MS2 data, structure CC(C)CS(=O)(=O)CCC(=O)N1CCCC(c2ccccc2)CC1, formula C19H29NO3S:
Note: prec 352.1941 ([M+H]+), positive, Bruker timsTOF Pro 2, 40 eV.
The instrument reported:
**major, over 30%** 176.144 230.154
**moderate, 5 to 30%** 87.027 91.055 98.097 105.037 105.070 117.070 131.086 174.128
**minor, up to 5%** 152.108 202.124
CCS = 185.3
